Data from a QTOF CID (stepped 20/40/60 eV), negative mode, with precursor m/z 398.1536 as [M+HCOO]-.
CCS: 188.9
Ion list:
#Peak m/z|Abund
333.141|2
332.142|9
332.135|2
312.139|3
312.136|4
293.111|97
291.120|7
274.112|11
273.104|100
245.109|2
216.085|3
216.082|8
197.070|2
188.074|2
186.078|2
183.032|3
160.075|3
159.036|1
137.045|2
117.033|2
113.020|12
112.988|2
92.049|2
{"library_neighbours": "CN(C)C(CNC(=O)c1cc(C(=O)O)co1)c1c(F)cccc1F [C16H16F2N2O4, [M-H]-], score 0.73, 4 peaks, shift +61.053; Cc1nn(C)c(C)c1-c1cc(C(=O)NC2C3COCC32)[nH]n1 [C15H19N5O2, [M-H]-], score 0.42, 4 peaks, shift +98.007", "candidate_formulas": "C8H23F3N7O3P (+0.5 ppm), C17H21F2N3O3 (+0.8 ppm), C21H24NO2P (+2.6 ppm), C14H25F2N3O3S (-8.7 ppm); 53 CHNOPSFCl formulas within 10 ppm", "formula": "C17H21F2N3O3", "smiles": "CNC(=O)C1CCCN1C(=O)CC(NC(C)=O)c1c(F)cccc1F"}
